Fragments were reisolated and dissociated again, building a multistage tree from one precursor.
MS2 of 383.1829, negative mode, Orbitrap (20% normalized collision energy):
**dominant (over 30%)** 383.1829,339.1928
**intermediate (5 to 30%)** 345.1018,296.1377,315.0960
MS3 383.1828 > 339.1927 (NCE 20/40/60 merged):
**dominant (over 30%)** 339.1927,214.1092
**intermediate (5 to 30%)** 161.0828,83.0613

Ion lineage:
C19H23N6O3- -(CO2)-> C18H23N6O-
Q: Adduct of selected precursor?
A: [M-H]-
Q: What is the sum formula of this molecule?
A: C19H24N6O3
Q: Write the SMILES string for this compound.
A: CCn1c(N2CCC(c3nc(C(C)C)no3)CC2)nc2cc(C(=O)O)cnc21
